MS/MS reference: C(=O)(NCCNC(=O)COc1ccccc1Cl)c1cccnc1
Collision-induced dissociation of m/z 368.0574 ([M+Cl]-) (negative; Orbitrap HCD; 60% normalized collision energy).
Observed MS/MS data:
strong (>30%): 122.0241 126.0110 126.9951
